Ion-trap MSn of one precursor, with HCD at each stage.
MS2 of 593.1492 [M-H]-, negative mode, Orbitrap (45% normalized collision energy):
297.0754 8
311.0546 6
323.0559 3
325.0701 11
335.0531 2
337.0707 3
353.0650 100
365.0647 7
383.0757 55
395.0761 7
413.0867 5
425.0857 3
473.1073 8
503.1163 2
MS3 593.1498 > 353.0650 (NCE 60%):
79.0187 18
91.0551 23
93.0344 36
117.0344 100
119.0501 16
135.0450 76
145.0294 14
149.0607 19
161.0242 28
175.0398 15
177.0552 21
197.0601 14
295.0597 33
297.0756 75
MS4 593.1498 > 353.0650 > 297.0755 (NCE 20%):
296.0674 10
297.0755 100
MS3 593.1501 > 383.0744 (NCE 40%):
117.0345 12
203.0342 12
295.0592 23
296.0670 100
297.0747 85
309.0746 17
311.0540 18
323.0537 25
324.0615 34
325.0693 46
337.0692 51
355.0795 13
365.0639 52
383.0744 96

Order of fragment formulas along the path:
C27H29O15- -(C8H16O8)-> C19H13O7- -(C2O2)-> C17H13O5-
C27H29O15- -(C7H14O7)-> C20H15O8-
Question: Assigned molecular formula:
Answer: C27H30O15
Question: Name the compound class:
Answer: Flavonoids / Flavonoid glycosides
Question: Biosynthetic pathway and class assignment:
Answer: Shikimates and Phenylpropanoids > Flavonoids
Question: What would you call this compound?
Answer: Vicenin 2
Question: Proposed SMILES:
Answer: C1(O)C(CO)OC(c2c(O)c(C3OC(CO)C(O)C(O)C3O)c(O)c3c(=O)cc(-c4ccc(O)cc4)oc23)C(O)C1O
